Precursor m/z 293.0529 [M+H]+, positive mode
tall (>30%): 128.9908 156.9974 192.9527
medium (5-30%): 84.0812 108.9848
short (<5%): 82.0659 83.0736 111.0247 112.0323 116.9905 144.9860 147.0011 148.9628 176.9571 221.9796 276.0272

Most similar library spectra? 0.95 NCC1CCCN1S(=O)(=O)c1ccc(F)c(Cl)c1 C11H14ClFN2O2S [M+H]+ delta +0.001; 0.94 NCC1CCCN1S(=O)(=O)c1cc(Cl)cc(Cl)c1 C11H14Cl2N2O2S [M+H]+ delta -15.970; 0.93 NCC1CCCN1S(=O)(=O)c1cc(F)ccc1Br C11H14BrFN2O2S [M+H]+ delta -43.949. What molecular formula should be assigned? C11H14ClFN2O2S. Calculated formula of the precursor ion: C11H15ClFN2O2S+. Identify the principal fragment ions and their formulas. 192.9527 C6H3ClFO2S+, 128.9908 C6H3ClF+, 84.0812 C5H10N+. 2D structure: NCC1CCCN1S(=O)(=O)c1cc(F)ccc1Cl. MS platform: Bruker timsTOF Pro 2. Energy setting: 40 eV. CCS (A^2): 160.9.
